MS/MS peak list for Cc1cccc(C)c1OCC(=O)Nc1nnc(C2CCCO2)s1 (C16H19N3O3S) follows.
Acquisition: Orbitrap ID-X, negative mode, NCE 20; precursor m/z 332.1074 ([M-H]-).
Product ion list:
332.1074 999 C16H18N3O3S-
274.1015 94 C14H16N3OS-
121.0653 73 C8H9O-
203.0819 45
171.0224 40
